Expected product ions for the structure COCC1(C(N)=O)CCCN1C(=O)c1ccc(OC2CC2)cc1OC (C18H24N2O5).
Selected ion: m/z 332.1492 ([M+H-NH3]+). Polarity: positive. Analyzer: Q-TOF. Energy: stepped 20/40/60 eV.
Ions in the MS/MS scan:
mz	I(rel)
103.054	7
105.070	3
131.049	3
135.081	5
149.060	6
151.039	14
163.076	4
191.071	100
CCS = 183.2
